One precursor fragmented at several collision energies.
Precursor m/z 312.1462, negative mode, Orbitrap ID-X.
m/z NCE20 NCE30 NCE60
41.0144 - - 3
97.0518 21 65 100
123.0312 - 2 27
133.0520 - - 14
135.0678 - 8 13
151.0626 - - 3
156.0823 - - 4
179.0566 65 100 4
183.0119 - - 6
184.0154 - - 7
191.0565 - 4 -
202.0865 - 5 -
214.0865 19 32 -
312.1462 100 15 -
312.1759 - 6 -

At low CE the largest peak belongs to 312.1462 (C16H18N5O2-); by high CE, 97.0518 (C3H5N4-) is largest.
ADDUCT	[M-H]-
FRAGMENTS	214.0865 C13H12NO2-, 179.0566 C7H7N4O2-, 135.0678 C6H7N4-, 133.0520 C6H5N4-, 123.0312 C4H3N4O-, 97.0518 C3H5N4-
FORMULA	C16H19N5O2
SMILES	CCc1ccccc1N1CC(C(=O)Nc2n[nH]c(C)n2)CC1=O
